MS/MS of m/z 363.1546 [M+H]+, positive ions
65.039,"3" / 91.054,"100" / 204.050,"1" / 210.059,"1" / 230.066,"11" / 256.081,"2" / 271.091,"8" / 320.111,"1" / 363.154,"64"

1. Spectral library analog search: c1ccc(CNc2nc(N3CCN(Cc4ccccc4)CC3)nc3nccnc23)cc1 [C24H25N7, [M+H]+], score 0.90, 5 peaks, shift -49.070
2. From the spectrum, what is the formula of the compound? C17H17F3N6
3. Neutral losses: C7H8 (toluene) to 271.091
4. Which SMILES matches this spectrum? FC(F)(F)c1nc(N2CCN(Cc3ccccc3)CC2)c2nc[nH]c2n1
5. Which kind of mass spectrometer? Bruker timsTOF Pro 2
6. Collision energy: stepped 20/40/60 eV
7. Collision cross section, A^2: 187.0
